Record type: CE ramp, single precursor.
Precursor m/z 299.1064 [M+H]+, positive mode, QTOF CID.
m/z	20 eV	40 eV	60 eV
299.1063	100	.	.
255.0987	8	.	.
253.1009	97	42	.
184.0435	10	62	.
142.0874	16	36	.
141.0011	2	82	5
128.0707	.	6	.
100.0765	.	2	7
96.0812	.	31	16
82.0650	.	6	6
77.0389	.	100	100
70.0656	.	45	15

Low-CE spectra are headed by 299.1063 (C13H19N2O4S+); high-CE spectra are headed by 77.0389 (C6H5+).
Provide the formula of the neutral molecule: C13H18N2O4S
SMILES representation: O=C(O)C1CCCN1CCNS(=O)(=O)c1ccccc1
Annotated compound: 1-(2-benzenesulfonamidoethyl)pyrrolidine-2-carboxylic acid
